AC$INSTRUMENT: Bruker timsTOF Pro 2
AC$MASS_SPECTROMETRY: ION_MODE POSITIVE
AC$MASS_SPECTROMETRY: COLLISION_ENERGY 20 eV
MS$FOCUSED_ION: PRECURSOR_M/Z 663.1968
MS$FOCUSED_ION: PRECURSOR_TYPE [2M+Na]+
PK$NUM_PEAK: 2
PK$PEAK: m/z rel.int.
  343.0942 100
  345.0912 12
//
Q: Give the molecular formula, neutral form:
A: C15H17ClN4O2
